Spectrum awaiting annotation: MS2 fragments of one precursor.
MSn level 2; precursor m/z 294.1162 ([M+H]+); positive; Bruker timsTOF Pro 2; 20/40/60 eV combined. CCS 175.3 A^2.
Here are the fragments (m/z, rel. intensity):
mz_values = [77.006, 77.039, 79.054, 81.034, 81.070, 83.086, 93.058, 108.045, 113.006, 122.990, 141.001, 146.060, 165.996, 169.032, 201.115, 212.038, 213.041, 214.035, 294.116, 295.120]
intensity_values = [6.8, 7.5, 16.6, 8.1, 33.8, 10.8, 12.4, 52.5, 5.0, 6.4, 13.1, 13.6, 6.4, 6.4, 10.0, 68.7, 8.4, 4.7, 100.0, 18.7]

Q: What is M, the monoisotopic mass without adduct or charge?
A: 293.1086
Q: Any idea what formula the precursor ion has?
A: C15H20NO3S+
Q: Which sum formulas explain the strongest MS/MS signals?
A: 212.038 C9H10NO3S+; 146.060 C9H8NO+; 141.001 C6H5O2S+; 108.045 C6H6NO+; 93.058 C6H7N+; 83.086 C6H11+; 81.070 C6H9+; 79.054 C6H7+
Q: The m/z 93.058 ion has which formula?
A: C6H7N+
Q: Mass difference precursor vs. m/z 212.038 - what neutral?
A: C6H10
Q: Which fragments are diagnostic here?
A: 77.039 = phenyl
Q: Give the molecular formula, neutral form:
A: C15H19NO3S
Q: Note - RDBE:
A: 7
Q: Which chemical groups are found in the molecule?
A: amide; benzene ring
Q: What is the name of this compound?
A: N-[4-(ethanesulfonyl)phenyl]cyclohex-3-ene-1-carboxamide
Q: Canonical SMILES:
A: CCS(=O)(=O)c1ccc(NC(=O)C2CC=CCC2)cc1
